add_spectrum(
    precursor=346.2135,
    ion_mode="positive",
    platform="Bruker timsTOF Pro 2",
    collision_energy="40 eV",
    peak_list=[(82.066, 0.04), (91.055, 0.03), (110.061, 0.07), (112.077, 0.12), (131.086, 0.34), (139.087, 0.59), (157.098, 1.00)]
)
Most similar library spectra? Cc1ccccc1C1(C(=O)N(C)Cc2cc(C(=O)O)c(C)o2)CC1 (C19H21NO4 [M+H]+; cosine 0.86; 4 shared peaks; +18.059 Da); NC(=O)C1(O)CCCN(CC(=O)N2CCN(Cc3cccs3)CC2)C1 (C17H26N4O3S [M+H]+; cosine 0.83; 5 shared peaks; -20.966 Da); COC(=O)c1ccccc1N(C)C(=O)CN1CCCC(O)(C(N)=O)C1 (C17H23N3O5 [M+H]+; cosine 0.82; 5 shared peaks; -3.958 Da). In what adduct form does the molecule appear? [M+H]+. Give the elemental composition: C19H27N3O3. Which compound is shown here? 3-hydroxy-1-{2-[(1,2,3,4-tetrahydronaphthalen-1-yl)carbamoyl]ethyl}piperidine-3-carboxamide. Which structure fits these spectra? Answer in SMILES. NC(=O)C1(O)CCCN(CCC(=O)NC2CCCc3ccccc32)C1.
